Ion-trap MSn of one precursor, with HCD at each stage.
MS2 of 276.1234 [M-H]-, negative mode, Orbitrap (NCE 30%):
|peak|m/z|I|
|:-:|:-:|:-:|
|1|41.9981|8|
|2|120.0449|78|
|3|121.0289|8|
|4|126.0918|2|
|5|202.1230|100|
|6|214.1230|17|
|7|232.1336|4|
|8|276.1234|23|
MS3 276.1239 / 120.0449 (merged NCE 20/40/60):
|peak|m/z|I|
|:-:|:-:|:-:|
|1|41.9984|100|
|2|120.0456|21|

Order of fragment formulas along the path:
C15H18NO4-, minus C8H12O3 gives C7H6NO-
formula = C15H19NO4
smiles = O=C(O)c1ccc(C(=O)N2CCCC2CCCO)cc1
